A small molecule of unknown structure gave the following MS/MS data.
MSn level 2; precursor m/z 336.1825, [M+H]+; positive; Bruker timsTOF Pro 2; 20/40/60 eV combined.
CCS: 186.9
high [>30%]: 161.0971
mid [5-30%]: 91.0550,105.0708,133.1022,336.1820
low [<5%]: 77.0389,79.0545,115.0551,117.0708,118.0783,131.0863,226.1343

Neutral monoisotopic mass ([M+H]+): 336.1825 - 1.0073 = 335.1752 Da
Elemental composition C19H21N5O (+1.8 ppm, RDBE 12), picked from 28 formulas within 10 ppm.
Fragment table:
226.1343 C14H16N3+, loss of C5H6N2O
161.0971 C11H13O+, loss of C8H9N5
133.1022 C10H13+, loss of C9H9N5O
Give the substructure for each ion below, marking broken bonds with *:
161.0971 *C(=O)c1cccc(C(C)(C)C)c1
133.1022 *c1cccc(C(C)(C)C)c1
So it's Cc1ccc(-n2nccc2NC(=O)c2cccc(C(C)(C)C)c2)nn1, which fits C19H21N5O.
